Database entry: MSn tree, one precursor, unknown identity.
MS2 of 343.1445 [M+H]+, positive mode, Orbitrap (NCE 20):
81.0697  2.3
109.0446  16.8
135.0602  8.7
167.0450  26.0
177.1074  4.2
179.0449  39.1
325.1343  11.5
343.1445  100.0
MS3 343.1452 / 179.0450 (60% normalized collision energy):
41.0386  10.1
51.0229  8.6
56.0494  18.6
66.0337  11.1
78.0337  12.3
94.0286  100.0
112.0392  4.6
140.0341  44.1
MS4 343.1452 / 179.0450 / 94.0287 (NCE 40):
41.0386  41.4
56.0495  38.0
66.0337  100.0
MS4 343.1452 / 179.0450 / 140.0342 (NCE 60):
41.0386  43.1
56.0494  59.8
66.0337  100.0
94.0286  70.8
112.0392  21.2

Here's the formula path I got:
C19H20FN2O3+, minus C11H13F gives C8H7N2O3+, minus C3H3NO2 gives C5H4NO+
C19H20FN2O3+, minus C11H13F gives C8H7N2O3+, minus C2HN gives C6H6NO3+
Question: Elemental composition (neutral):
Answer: C19H19FN2O3
Question: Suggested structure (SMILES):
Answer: O=C(O)c1cccc(C(=O)N2CCCCC2Cc2ccc(F)cc2)n1
